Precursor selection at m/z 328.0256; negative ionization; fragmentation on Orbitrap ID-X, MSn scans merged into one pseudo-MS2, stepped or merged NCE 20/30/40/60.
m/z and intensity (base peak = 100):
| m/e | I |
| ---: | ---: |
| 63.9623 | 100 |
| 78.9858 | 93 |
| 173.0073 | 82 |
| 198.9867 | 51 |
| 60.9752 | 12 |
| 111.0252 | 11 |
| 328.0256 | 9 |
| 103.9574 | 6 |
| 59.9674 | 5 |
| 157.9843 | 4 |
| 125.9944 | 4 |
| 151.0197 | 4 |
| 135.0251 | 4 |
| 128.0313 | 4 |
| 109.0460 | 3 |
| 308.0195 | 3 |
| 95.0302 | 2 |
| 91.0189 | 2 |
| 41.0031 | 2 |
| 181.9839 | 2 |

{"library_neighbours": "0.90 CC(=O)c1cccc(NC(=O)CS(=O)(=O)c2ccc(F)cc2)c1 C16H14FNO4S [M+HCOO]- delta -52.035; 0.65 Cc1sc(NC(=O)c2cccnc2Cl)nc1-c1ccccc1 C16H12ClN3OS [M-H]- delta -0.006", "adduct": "[M-H]-", "formula": "C14H10F3NO3S", "precursor_ion": "C14H9F3NO3S-", "smiles": "O=C(CS(=O)(=O)c1ccc(F)cc1)Nc1ccc(F)cc1F"}
